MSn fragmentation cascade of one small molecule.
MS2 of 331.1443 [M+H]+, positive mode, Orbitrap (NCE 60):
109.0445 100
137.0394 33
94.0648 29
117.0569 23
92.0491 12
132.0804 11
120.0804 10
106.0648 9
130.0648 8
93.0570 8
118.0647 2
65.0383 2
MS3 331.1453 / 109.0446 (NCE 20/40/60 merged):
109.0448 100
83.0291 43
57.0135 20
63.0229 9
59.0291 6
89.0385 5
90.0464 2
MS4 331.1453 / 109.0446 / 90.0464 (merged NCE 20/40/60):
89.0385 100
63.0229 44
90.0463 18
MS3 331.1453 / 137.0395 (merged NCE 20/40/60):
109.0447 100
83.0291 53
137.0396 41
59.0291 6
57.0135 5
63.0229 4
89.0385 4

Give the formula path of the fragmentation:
C18H20FN2O3+, minus C11H14N2O3 gives C7H6F+, minus F gives C7H6+
C18H20FN2O3+, minus C10H14N2O2 gives C8H6FO+
{"formula": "C18H19FN2O3", "smiles": "O=C(NCC(CO)Cc1cccnc1)C1Cc2cc(F)ccc2O1"}
